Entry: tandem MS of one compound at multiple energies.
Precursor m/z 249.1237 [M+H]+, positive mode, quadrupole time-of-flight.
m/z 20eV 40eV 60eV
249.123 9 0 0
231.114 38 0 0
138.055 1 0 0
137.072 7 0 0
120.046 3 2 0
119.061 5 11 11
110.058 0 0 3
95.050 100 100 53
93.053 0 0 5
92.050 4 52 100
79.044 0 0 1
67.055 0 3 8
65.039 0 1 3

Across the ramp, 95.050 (C6H7O+) is the base peak at the low end and 92.050 (C6H6N+) at the high end.
Q: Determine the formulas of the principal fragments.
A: 231.114 C13H15N2O2+, 119.061 C7H7N2+, 95.050 C6H7O+, 92.050 C6H6N+
Q: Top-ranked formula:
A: C13H16N2O3
Q: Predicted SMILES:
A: Cc1cccc(C(=O)NC2CCCC2C(=O)O)n1
Q: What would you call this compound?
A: rac-(1R,2S)-2-(6-methylpyridine-2-amido)cyclopentane-1-carboxylic acid
